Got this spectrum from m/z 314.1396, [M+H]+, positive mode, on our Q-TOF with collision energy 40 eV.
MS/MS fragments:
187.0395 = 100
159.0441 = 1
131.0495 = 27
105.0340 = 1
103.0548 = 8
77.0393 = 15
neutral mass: 313.1314
precursor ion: C18H20NO4+
fragments: 187.0395 C11H7O3+, 131.0495 C9H7O+, 77.0393 C6H5+
formula: C18H19NO4
smiles: c1(Oc2ccccc2)ccc(C(=O)N2CCC(O)(C3CC3)C2)o1
